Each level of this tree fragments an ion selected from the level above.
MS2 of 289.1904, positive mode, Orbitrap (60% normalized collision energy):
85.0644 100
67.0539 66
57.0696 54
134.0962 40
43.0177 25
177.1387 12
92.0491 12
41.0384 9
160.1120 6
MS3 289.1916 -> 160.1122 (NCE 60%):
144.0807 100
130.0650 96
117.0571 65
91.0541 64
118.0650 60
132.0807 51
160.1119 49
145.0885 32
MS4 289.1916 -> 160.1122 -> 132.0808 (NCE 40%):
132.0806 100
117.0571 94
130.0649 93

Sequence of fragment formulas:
C17H25N2O2+ -(C6H11NO2)-> C11H14N+ -(C2H4)-> C9H10N+
1. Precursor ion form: [M+H]+
2. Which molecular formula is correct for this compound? C17H24N2O2
3. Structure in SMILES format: O=C(C1CCCCO1)N1CCC(Cc2cccnc2)CC1
